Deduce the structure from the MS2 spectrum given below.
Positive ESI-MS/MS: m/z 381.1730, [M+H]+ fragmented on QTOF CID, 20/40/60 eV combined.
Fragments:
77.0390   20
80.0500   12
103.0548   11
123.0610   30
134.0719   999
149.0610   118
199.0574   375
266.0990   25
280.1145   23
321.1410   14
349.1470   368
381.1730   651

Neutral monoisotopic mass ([M+H]+): 381.1730 - 1.0073 = 380.1657 Da
Exam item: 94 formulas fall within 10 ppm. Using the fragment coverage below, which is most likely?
C18H22F2N4O3 -0.7 ppm, 100%
C13H23ClF2N8O +1.5 ppm, 100%
C21H21FN4O2 +2.3 ppm, 100%
C13H20N10O4 -3.1 ppm, 100%
C11H19F3N10O2 +3.3 ppm, 100%
Same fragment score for C18H22F2N4O3 and C13H20N10O4; reported formula C18H22F2N4O3 (error -0.7 ppm, RDBE 9).
Annotated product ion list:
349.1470 C17H19F2N4O2+, loss of methanol (CH4O)
199.0574 C10H9F2O2+, loss of C8H14N4O
123.0610 C8H8F+, loss of C10H15FN4O3
Final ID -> COCc1nc2n(n1)CC(NC(=O)c1cc(C)c(OC(F)F)c(C)c1)CC2 | C18H22F2N4O3
